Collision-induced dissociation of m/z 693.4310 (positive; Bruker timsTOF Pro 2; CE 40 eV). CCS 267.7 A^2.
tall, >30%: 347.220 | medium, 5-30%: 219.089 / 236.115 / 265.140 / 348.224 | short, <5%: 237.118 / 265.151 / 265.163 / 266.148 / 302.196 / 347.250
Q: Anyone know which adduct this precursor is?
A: [2M+H]+
Q: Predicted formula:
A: C17H26N6O2
Q: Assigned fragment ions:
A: 347.220 C17H27N6O2+; 265.140 C11H17N6O2+; 236.115 C10H14N5O2+; 219.089 C10H11N4O2+
Q: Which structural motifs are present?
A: amide; tertiary amine
Q: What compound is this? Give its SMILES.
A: Cc1nnc2n1CC(C(N)=O)N(C(=O)C1CN(C3CCCCC3)C1)C2
